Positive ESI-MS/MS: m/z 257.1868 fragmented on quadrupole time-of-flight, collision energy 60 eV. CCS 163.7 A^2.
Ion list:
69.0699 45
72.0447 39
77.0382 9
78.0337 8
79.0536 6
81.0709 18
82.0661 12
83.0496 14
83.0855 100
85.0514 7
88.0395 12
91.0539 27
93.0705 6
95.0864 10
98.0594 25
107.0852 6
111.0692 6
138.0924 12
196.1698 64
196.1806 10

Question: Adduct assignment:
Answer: [M+H]+
Question: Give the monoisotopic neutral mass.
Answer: 256.1787
Question: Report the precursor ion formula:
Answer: C13H25N2O3+
Question: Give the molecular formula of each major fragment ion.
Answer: 196.1698 C12H22NO+, 91.0539 C7H7+, 83.0855 C6H11+, 72.0447 C3H6NO+, 69.0699 C5H9+
Question: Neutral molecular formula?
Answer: C13H24N2O3
Question: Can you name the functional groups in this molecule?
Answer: amide; carbamate
Question: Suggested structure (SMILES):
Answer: CC1CC(C(=O)NCCOC(N)=O)CC(C)(C)C1
